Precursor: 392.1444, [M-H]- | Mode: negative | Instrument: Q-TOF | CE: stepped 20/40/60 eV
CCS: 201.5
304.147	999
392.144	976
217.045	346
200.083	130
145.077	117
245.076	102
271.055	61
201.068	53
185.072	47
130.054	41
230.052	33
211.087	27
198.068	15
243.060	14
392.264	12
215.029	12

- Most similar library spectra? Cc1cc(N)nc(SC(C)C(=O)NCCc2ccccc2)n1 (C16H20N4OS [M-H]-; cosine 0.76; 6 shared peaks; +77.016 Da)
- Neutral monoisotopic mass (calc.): 393.1511
- What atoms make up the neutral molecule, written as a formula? C22H23N3O2S
- Equivalents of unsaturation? 13
- Key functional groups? amide, thioether, benzene ring, pyrimidine
- SMILES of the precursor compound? Cc1c(-c2ccccc2)[nH]c(SC(C)C(=O)NC(C)c2ccccc2)nc1=O
